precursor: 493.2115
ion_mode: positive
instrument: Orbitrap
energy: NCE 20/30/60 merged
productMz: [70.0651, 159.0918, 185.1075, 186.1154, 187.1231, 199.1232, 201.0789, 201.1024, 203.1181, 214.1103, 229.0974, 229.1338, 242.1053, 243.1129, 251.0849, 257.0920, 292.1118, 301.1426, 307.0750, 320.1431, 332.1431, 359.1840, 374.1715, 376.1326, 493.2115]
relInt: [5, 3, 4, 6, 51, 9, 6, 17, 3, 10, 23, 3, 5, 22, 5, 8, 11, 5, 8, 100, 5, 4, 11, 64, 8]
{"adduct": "[M+H]+", "formula": "C23H32N4O6S", "smiles": "O=C(CN1C(=O)C2CCCCN2c2ccc(S(=O)(=O)N3CCCC3)cc21)NCC1COCCO1"}
